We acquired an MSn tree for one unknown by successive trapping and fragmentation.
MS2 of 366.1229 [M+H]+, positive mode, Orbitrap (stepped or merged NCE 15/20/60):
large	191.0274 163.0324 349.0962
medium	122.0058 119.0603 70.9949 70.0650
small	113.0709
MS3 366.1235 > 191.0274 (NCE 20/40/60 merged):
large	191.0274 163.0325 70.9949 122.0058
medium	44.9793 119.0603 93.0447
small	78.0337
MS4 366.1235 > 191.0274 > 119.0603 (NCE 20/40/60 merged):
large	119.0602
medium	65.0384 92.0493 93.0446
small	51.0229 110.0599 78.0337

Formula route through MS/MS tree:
C15H20N5O4S+ -(C6H13N3O3)-> C9H7N2OS+
1. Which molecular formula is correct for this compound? C15H19N5O4S
2. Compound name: EiM08-09953
3. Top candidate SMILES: C(CCC(NC(=O)c1sc(-n2cccc2)nc1C)C(=O)O)NC(N)=O
